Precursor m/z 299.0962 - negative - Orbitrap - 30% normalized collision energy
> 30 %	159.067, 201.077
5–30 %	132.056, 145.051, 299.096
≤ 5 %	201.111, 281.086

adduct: [M-H]-
neutral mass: 300.1045
candidate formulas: C13H18FN2O3P (-1.4 ppm), C16H17N2O2P (+2.4 ppm), C15H16N4OS (-3.4 ppm), C16H22Cl2O (-4.3 ppm); 21 CHNOPSFCl formulas within 5 ppm
formula: C15H16N4OS
smiles: c1cncc2ncnc(NCC(C)(O)Cc3ccsc3)c12
